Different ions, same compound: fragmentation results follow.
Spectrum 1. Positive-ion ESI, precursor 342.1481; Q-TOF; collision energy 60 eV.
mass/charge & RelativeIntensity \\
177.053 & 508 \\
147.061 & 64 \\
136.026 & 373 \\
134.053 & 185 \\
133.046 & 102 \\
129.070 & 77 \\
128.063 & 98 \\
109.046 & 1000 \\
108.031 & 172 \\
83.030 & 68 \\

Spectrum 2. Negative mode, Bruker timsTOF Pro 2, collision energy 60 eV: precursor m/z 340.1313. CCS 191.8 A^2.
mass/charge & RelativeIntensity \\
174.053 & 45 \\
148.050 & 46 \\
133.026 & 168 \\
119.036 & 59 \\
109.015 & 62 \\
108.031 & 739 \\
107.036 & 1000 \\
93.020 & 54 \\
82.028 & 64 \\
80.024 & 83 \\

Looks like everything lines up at 341.1408 from 342.1481 as [M+H]+, 341.1386 from 340.1313 as [M-H]- neutral.
1. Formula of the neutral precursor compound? C16H16FN7O
2. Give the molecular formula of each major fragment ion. from the [M+H]+ precursor, 177.053 C6H5N6O+, 134.053 C9H7F+, 133.046 C9H6F+, 129.070 C10H9+, 109.046 C7H6F+
3. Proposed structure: Cc1nc(C(=O)N2CCCC2c2cccc(F)c2)nn1-c1nnc[nH]1
